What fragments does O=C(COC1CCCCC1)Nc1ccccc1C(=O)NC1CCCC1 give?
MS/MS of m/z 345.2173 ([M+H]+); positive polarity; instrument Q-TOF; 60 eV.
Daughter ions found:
**intense (above 30% of base peak)** 120.0445 [C7H6NO+], 132.0448 [C8H6NO+], 148.0397 [C8H6NO2+]
**moderate (5-30%)** 77.0385 [C6H5+], 83.0853 [C6H11+], 92.0494 [C6H6N+], 104.0494 [C7H6N+], 105.0335 [C7H5O+], 130.0291 [C8H4NO+]
**faint (below 5%)** 178.0500 [C9H8NO3+]
